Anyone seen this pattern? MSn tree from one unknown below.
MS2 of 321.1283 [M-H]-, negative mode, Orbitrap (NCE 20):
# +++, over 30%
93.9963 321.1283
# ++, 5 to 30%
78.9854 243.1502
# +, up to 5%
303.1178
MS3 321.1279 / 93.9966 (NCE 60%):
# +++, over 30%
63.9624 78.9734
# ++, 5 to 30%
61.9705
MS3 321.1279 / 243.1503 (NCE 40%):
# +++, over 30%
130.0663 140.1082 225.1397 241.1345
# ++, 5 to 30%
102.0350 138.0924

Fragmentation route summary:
C16H21N2O3S-, minus C15H17NO gives CH4NO2S-
C16H21N2O3S-, minus CH2O2S gives C15H19N2O-
formula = C16H22N2O3S
smiles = CS(=O)(=O)N1CCC(C(=O)NC2(c3ccccc3)CC2)CC1
